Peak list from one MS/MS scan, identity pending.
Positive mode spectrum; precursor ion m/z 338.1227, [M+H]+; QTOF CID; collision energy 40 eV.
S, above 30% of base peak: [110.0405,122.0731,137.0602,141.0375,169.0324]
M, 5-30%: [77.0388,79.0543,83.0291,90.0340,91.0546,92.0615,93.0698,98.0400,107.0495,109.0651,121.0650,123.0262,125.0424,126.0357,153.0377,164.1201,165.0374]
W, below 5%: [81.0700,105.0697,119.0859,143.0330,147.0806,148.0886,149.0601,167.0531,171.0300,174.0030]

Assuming [M+H]+, subtracting the adduct gives 338.1227 - 1.0073 = 337.1154 Da for the neutral.
Of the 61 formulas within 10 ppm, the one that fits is C17H20FNO3S (+1.9 ppm, RDBE 8).
Here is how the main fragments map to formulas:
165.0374 C9H9OS+, loss of C8H12FNO2
125.0424 C7H9S+, loss of C10H12FNO3
122.0731 C8H10O+, loss of C9H11FNO2S
121.0650 C8H9O+, loss of C9H12FNO2S
110.0405 C6H5FN+, loss of C11H16O3S
93.0698 C7H9+, loss of C10H12FNO3S
91.0546 C7H7+, loss of C10H14FNO3S
90.0340 C6H4N+, loss of C11H17FO3S
79.0543 C6H7+, loss of C11H14FNO3S
Likely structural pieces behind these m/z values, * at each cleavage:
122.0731 *Oc1cc(C)c(C)cc1*
121.0650 *Oc1cc(C)c(C)cc1*
110.0405 *Nc1ccccc1F
90.0340 *Nc1ccccc1*
Matched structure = N-(2-fluorophenyl)-4,5-dimethyl-2-propoxybenzene-1-sulfonamide, C17H20FNO3S, CCCOc1cc(C)c(C)cc1S(=O)(=O)Nc1ccccc1F
